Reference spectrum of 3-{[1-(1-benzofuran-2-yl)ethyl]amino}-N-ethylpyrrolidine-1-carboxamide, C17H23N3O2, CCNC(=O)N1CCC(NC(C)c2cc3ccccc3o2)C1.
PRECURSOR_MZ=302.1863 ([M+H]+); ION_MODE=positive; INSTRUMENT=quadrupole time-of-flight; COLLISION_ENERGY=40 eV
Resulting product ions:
- 0-5%: 115.0556 [C9H7+], 158.1271
- 5-30%: 87.0912 [C4H11N2+], 91.0551 [C7H7+], 113.0717 [C5H9N2O+], 145.0608
- 30-100%: 117.0717 [C9H9+], 145.0650 [C10H9O+]
